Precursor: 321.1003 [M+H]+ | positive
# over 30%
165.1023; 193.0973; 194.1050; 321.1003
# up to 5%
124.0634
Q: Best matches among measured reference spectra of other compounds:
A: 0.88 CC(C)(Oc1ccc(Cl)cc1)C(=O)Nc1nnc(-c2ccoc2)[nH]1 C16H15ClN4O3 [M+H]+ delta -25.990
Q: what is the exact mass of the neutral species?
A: 320.0928
Q: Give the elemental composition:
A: C16H17ClN2O3
Q: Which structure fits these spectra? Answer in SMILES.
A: COc1ccc(NC(=O)C(C)(C)Oc2ccc(Cl)cc2)cn1
Q: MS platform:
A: Orbitrap ID-X
Q: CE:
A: 20% (normalized)
